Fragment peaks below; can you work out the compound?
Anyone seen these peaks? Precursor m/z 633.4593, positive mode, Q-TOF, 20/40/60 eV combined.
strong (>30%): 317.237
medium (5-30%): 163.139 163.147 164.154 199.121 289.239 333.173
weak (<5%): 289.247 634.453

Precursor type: [2M+H]+
From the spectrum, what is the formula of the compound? C18H28N4O
Best-matching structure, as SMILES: CC12CC3CC(C)(C1)CC(C(=O)N(C)Cc1nncn1C)(C3)C2
What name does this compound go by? N,3,5-trimethyl-N-[(4-methyl-4H-1,2,4-triazol-3-yl)methyl]adamantane-1-carboxamide
